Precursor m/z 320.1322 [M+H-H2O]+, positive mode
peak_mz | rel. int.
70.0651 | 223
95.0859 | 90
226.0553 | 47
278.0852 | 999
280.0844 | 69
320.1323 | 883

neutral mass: 337.1348
formula: C17H23NO4S
fragments: 278.0852 C14H16NO3S+; 226.0553 C10H12NO3S+; 95.0859 C7H11+; 70.0651 C4H8N+
rdbe: 7
smiles: Cc1ccc2c(c1)CC(C(=O)N1CCCC1CC(C)O)S2(=O)=O
instrument: Bruker timsTOF Pro 2
collision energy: 20 eV
ccs: 170.8
